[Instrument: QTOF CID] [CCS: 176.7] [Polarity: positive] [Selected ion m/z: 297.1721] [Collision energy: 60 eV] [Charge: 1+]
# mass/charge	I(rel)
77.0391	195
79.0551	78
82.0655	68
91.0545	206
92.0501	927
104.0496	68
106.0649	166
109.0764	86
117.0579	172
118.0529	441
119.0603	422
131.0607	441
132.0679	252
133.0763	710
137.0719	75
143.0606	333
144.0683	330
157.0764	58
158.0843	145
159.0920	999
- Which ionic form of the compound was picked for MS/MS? [M+H]+
- Neutral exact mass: 296.1637
- Looking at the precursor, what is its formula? C17H21N4O+
- Identify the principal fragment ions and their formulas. 159.0920 C10H11N2+; 133.0763 C8H9N2+; 131.0607 C8H7N2+; 118.0529 C7H6N2+; 92.0501 C6H6N+
- Give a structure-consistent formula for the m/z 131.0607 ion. C8H7N2+
- The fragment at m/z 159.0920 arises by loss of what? C7H10N2O
- Notable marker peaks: 77.0391 = phenyl
- What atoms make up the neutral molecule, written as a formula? C17H20N4O
- What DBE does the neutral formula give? 10
- Groups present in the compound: aniline nitrogen; benzene ring; pyridine; imidazole
- Annotated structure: CCOc1ccc(NC(C)c2nc3ccccc3n2C)cn1
